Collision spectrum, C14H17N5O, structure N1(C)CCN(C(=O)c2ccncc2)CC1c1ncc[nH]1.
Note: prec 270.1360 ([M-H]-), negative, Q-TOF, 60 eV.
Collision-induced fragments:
m/z|intensidade|atribuição
78.0348|47|C5H4N-
80.0397|7|C4H4N2-
92.0275|9|
105.0325|10|
106.0417|41|C5H4N3-
107.0497|100|
122.0730|32|C6H8N3-
131.0616|7|C8H7N2-
